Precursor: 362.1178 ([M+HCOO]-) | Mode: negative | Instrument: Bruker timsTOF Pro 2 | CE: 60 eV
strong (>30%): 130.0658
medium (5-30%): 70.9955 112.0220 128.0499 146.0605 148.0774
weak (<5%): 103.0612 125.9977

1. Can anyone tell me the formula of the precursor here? C17H20N3O4S-
2. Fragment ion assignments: 148.0774 C9H10NO-, 130.0658 C9H8N-, 112.0220 C5H6NS-
3. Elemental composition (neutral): C16H19N3O2S
4. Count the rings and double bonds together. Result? 9
5. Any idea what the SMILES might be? c1cccc2c1C(NC(=O)NCc1sc(C)nc1C)C(O)C2
